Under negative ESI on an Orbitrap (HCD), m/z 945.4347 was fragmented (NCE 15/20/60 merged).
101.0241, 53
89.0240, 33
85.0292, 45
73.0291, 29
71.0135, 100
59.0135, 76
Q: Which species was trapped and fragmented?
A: [M+HCOO]-
Q: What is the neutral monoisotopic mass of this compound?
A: 900.4355
Q: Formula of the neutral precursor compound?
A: C44H68O19
Q: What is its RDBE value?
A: 11
Q: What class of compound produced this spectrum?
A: Lipids and lipid-like molecules > Steroids and steroid derivatives > Steroid lactones
Q: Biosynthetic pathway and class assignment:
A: Terpenoids > Steroids > Cardenolides
Q: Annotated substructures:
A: ester; lactone; alcohol; methoxy; glycoside; steroid-type tetracycle
Q: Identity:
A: challenge-055
Q: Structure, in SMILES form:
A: COC1CC(OC2CCC3(C)C(CCC4C3CCC3(C)C(C5=CC(=O)OC5)C(OC(C)=O)CC43O)C2)OC(C)C1OC1OC(COC2OC(CO)C(O)C(O)C2O)C(O)C(O)C1O
